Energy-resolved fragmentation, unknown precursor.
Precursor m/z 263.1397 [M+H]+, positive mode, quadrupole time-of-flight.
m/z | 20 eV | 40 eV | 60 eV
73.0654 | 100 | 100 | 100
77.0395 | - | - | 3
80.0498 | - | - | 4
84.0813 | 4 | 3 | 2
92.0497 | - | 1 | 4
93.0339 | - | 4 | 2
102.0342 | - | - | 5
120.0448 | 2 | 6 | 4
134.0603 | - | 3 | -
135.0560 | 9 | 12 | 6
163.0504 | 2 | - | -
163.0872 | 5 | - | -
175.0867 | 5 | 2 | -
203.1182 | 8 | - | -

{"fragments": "135.0560 C7H7N2O+, 73.0654 C4H9O+", "formula": "C14H18N2O3", "smiles": "c1ccc(OCC)cc1-c1noc(C(C)(C)OC)n1"}
